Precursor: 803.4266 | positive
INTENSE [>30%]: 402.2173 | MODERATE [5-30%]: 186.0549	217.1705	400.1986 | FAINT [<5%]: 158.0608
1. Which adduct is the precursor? [2M+H]+
2. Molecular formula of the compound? C25H27N3O2
3. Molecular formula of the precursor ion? C50H55N6O4+
4. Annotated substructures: amide, tertiary amine, benzene ring, pyridine, pyrrolidine
5. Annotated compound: 3-(2-{7-benzyl-2,7-diazaspiro[4.4]nonan-2-yl}-2-oxoethyl)-1,2-dihydroquinolin-2-one
6. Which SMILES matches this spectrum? O=C(Cc1cc2ccccc2[nH]c1=O)N1CCC2(CCN(Cc3ccccc3)C2)C1
7. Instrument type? Bruker timsTOF Pro 2
8. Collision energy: stepped 20/40/60 eV
9. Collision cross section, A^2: 269.8
